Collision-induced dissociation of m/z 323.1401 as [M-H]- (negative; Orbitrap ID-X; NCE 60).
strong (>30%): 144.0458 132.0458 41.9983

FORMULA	C19H20N2O3
DIAGNOSTIC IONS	41.9983 = cyanate
NAME	2-(3-methoxy-4-methylphenyl)-N-(1-oxo-1,2,3,4-tetrahydroisoquinolin-5-yl)acetamide
SMILES	COc1cc(CC(=O)Nc2cccc3c2CCNC3=O)ccc1C
